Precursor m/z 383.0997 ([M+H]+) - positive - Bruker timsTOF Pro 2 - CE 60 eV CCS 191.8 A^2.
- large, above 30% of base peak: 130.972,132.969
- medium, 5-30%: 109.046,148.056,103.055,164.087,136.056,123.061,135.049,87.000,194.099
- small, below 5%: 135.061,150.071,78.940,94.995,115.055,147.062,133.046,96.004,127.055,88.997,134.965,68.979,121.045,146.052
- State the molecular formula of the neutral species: C18H20ClFN2O2S
- Which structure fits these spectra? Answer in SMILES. c1cc(CN(C)C(=O)CN2CCOC(c3ccc(F)cc3)C2)sc1Cl
- Compound: N-[(5-chlorothiophen-2-yl)methyl]-2-[2-(4-fluorophenyl)morpholin-4-yl]-N-methylacetamide
